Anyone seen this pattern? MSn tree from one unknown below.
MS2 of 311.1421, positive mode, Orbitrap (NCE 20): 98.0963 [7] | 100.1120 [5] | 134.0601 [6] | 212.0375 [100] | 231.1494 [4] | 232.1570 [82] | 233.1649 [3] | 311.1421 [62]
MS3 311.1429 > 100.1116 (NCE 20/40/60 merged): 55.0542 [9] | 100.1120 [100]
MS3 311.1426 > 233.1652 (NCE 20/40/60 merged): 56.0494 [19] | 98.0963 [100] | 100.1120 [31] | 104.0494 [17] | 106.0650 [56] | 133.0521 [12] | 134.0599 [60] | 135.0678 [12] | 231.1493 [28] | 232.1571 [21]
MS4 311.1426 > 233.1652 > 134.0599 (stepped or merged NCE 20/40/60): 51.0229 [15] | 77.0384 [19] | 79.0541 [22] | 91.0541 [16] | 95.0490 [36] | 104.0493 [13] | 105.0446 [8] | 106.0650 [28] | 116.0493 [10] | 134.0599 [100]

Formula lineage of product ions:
C15H23N2O3S+ -(C9H9NO3S)-> C6H14N+
C15H23N2O3S+ -(CH2O2S)-> C14H21N2O+ -(C6H13N)-> C8H8NO+
Precursor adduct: [M+H]+
What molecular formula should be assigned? C15H22N2O3S
What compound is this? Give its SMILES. CC1CCN(C(=O)c2ccccc2N(C)S(C)(=O)=O)CC1
